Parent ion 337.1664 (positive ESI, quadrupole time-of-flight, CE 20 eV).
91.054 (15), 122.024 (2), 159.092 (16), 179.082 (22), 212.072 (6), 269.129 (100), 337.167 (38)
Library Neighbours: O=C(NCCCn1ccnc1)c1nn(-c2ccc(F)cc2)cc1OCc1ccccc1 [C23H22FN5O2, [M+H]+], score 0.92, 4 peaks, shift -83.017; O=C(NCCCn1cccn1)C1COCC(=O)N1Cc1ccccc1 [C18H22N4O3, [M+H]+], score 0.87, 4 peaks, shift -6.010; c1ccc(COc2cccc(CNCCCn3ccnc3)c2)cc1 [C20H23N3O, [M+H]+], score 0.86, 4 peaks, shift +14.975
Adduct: [M+H]+
Formula: C19H20N4O2
Groups: amide, benzene ring, pyridine, imidazole
Smiles: O=C(NCCCn1ccnc1)c1ccc(OCc2ccccc2)nc1
Name: 6-(benzyloxy)-N-[3-(1H-imidazol-1-yl)propyl]pyridine-3-carboxamide
